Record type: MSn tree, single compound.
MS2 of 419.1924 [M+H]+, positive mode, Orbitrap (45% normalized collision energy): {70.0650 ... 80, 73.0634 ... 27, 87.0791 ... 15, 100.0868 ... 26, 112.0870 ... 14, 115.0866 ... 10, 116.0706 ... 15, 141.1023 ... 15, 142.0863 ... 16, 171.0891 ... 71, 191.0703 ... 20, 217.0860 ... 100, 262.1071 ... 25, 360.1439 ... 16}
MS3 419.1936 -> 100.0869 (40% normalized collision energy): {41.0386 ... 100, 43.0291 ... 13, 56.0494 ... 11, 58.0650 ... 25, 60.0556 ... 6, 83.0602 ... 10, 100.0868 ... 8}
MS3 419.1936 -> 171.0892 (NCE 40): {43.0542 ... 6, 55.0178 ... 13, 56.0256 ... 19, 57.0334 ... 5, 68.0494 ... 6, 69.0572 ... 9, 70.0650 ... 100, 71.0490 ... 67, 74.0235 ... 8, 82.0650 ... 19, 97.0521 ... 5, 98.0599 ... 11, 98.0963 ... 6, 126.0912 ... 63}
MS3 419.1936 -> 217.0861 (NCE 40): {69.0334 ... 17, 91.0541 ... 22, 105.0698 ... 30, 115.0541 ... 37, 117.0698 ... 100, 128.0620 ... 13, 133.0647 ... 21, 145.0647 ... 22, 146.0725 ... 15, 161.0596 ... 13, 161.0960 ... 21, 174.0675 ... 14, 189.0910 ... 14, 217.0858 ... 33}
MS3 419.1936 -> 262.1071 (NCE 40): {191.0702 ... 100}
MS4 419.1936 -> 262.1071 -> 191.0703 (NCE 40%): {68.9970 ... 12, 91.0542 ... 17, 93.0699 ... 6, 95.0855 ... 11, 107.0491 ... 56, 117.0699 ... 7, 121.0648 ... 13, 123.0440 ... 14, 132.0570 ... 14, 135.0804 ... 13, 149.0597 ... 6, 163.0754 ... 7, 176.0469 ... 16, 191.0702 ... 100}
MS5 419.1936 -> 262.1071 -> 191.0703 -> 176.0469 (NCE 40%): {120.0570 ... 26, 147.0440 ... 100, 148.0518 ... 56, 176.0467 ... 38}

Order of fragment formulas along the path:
C20H27N4O6+ -(C16H17NO6)-> C4H10N3+
C20H27N4O6+ -(C12H14N3O3)-> C8H13NO3+
C20H27N4O6+ -(C7H14N4O3)-> C13H13O3+
C20H27N4O6+ -(C6H11N3O2)-> C14H16NO4+ -(C3H5NO)-> C11H11O3+ -(CH3)-> C10H8O3+
1. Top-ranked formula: C20H26N4O6
2. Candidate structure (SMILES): CCc1cc(=O)oc2cc(OC(C)C(=O)NC(CCCN=C(N)N)C(=O)O)ccc12
3. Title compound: EiM08-08824
